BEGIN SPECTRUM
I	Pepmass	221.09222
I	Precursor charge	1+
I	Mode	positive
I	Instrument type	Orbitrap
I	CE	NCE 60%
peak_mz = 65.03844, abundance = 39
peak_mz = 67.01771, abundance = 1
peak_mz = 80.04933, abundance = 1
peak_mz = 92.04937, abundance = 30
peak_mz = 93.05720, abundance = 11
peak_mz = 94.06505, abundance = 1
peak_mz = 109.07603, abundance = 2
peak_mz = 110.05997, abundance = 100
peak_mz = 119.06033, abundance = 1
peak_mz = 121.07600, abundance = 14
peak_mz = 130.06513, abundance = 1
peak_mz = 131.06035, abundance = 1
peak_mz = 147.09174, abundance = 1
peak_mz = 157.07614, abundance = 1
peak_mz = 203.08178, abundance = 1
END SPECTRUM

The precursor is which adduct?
[M+H]+
Elemental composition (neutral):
C11H12N2O3
Annotated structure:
O=C(O)C1CC(=O)N(Cc2ccccn2)C1
